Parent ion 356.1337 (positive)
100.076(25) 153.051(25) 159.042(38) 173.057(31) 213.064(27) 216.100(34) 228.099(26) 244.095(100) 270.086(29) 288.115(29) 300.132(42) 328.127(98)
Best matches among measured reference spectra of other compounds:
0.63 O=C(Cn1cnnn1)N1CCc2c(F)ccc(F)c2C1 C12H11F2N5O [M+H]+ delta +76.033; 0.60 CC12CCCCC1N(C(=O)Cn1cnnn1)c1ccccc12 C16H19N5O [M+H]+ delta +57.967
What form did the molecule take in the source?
[M+H]+
So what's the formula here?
C15H16F3N5O2
Structural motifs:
amide, benzene ring, morpholine, trifluoromethyl
Write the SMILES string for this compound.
CC1COC(c2cccc(C(F)(F)F)c2)CN1C(=O)Cn1cnnn1
Compound:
1-{5-methyl-2-[3-(trifluoromethyl)phenyl]morpholin-4-yl}-2-(1H-1,2,3,4-tetrazol-1-yl)ethan-1-one
Which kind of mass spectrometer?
Bruker timsTOF Pro 2
Collision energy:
stepped 20/40/60 eV
Collision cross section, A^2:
172.9
